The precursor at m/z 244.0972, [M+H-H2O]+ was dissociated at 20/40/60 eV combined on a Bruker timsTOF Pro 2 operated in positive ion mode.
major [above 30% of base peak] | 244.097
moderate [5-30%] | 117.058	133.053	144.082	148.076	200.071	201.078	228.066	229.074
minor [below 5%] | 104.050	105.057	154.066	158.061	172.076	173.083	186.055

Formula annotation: C14H15NO4
Best-matching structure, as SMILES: COc1ccc2c(c1)CCN2C(=O)C1(C(=O)O)CC1
